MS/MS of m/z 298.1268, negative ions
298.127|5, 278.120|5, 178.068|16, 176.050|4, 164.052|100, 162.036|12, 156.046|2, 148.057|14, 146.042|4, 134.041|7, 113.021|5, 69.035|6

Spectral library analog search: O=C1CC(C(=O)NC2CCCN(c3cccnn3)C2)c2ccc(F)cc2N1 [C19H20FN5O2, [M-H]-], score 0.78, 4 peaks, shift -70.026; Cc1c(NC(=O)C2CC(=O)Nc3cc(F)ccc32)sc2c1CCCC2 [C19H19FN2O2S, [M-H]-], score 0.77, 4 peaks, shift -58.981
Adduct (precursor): [M-H]-
From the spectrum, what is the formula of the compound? C15H19F2NO3
Total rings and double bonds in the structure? 6
Write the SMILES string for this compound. O=C(CCc1cc(F)ccc1F)NCC1(O)CCOCC1
Identified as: 3-(2,5-difluorophenyl)-N-[(4-hydroxyoxan-4-yl)methyl]propanamide
Which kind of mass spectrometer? Bruker timsTOF Pro 2
Energy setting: stepped 20/40/60 eV
CCS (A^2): 168.1
